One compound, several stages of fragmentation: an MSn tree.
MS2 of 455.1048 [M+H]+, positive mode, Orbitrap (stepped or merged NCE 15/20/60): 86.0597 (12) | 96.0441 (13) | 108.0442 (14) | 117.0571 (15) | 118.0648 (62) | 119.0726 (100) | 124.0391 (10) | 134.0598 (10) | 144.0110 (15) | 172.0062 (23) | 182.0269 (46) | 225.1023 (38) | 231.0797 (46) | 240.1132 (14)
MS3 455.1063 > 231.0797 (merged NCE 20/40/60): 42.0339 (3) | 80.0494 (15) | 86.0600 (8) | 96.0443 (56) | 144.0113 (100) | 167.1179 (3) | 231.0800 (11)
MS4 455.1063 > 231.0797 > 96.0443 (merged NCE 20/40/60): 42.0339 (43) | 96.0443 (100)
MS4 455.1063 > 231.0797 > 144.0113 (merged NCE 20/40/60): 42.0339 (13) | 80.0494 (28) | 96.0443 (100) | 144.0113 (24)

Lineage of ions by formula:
C18H23N4O6S2+ -(C9H8N2O3S)-> C9H15N2O3S+ -(C4H9NO)-> C5H6NO2S+
- Elemental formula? C18H22N4O6S2
- Proposed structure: Cn1cc(S(=O)(=O)N2CCOCC2)cc1C(=O)NS(=O)(=O)N1CCc2ccccc21
